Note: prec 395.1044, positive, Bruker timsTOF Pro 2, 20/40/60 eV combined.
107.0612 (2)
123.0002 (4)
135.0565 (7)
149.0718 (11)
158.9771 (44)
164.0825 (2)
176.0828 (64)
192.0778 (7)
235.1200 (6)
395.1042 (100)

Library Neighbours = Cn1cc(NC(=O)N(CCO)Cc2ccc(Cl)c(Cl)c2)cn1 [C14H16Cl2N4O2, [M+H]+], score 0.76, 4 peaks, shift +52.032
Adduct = [M+H]+
Candidate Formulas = C21H15FN2O5 (+1.6 ppm), C18H20Cl2N4O2 (+2.0 ppm), C22H14N6S (-7.5 ppm), C12H25Cl2FN4O3S (-9.4 ppm), C11H16F6N6OS (-10.0 ppm); 194 CHNOPSFCl formulas within 10 ppm
Formula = C18H20Cl2N4O2
Fragments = 158.9771 C7H5Cl2+, 149.0718 C8H9N2O+, 123.0002 C7H4Cl+
Smiles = Cc1oc2nc(CN(CCO)Cc3ccc(Cl)c(Cl)c3)nc(N)c2c1C
Name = 2-[({4-amino-5,6-dimethylfuro[2,3-d]pyrimidin-2-yl}methyl)[(3,4-dichlorophenyl)methyl]amino]ethan-1-ol
